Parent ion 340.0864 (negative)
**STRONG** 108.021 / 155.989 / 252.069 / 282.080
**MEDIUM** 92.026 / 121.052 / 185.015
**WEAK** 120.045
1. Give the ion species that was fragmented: [M-H]-
2. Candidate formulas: C15H19NO6S (+1.1 ppm), C8H14ClF2N9O2 (+2.8 ppm), C14H22Cl2FNO3 (-7.0 ppm), C11H12F5N5O2 (+7.5 ppm), C15H16FNO7 (+7.6 ppm); 77 CHNOPSFCl formulas within 10 ppm
3. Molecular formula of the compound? C15H19NO6S
4. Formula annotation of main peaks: 282.080 C13H16NO4S-, 252.069 C12H14NO3S-, 155.989 C6H4O3S-
5. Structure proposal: CN(CC1=CCCOC1)S(=O)(=O)c1ccc(OCC(=O)O)cc1
6. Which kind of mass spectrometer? Bruker timsTOF Pro 2
7. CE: 40 eV
8. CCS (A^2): 198.2
